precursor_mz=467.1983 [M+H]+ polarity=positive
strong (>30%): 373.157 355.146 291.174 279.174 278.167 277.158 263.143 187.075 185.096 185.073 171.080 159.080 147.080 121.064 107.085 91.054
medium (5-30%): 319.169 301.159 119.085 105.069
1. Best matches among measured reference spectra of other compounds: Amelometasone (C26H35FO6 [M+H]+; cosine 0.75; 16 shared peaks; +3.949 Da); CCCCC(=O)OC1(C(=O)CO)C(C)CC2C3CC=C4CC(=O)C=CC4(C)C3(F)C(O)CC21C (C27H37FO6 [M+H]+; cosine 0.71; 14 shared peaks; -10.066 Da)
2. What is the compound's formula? C25H32ClFO5
3. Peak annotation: 373.157 C22H26ClO3+, 355.146 C22H24ClO2+, 187.075 C12H11O2+, 185.073 C10H14ClO+, 171.080 C12H11O+, 159.080 C11H11O+, 147.080 C10H11O+, 121.064 C8H9O+
4. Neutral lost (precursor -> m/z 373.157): C3H7FO2
5. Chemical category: Lipids and lipid-like molecules > Steroids and steroid derivatives > Pregnane steroids
6. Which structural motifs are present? ester; ketone; alcohol; steroid-type tetracycle
7. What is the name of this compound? Clobetasol propionate
8. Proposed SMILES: CCC(=O)OC1(C(=O)CCl)C(C)CC2C3CCC4=CC(=O)C=CC4(C)C3(F)C(O)CC21C
9. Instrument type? Orbitrap ID-X
10. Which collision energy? merged NCE 15/20/30/60
